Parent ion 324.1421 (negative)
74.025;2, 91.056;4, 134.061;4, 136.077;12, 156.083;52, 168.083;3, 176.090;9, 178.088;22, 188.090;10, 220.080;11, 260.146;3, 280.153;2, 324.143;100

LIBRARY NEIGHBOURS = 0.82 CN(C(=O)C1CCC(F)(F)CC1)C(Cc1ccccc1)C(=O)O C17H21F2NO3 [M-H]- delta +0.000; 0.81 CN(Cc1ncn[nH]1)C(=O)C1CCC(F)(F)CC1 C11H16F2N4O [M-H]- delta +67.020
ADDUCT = [M-H]-
FORMULA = C17H21F2NO3
PRECURSOR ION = C17H20F2NO3-
FRAGMENTS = 220.080 C9H12F2NO3-, 188.090 C9H12F2NO-, 178.088 C10H12NO2-, 176.090 C8H12F2NO-, 168.083 C9H11FNO-, 156.083 C8H11FNO-, 136.077 C8H10NO-, 91.056 C7H7-
SMILES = O=C(O)CN(CCc1ccccc1)C(=O)C1CCC(F)(F)CC1
INSTRUMENT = Bruker timsTOF Pro 2
COLLISION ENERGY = stepped 20/40/60 eV
CCS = 179.9
